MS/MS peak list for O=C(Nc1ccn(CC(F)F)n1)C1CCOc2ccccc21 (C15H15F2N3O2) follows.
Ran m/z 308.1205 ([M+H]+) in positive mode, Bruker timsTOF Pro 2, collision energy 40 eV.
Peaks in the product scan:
77.039 -> 0.033 [C6H5+], 79.054 -> 0.041 [C6H7+], 103.055 -> 0.043 [C8H7+], 105.071 -> 0.670, 115.055 -> 0.021 [C9H7+], 128.062 -> 0.043 [C5H7FN3+], 133.066 -> 1.000, 148.069 -> 0.219 [C5H8F2N3+]
Collision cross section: 169.1
